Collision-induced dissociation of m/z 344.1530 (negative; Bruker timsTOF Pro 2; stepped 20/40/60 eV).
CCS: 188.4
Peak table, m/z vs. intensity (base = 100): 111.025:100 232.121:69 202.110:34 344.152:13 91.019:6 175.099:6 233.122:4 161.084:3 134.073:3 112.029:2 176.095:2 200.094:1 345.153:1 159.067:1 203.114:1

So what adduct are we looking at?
[M-H]-
What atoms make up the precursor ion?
C17H19FN5O2-
State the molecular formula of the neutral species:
C17H20FN5O2
Ring/double-bond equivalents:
10
What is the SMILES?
CC(C)c1cc(NCC(O)COc2cccc(F)c2)n2ncnc2n1
